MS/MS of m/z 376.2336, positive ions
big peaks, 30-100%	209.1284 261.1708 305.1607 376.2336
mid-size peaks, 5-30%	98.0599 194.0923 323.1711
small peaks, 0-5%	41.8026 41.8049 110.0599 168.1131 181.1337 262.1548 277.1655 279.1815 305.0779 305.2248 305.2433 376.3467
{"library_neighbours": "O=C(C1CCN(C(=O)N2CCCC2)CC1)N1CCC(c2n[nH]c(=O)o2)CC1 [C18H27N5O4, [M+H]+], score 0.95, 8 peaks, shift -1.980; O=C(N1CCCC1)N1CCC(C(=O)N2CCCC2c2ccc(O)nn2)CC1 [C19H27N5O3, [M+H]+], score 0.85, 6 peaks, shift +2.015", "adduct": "[M+H]+", "formula": "C19H29N5O3", "fragments": "305.1607 C15H21N4O3+; 262.1548 C14H20N3O2+; 261.1708 C14H21N4O+; 209.1284 C11H17N2O2+; 194.0923 C9H12N3O2+; 98.0599 C5H8NO+", "smiles": "Cc1noc(C2CCN(C(=O)C3CCN(C(=O)N4CCCC4)CC3)CC2)n1", "instrument": "Orbitrap ID-X", "collision_energy": "NCE 20"}
